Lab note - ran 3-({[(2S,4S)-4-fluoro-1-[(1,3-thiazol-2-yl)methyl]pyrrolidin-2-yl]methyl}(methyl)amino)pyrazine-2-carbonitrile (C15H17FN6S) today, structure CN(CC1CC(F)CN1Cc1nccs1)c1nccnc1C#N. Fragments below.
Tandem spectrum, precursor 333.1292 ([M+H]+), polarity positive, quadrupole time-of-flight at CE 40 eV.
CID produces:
80.0506,11
94.0660,31
98.0068,100
112.0224,35
114.0724,59
116.0881,30
147.0674,49
161.0833,32
199.0707,57
199.0990,11
228.1251,16
248.1313,27
CCS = 170.3
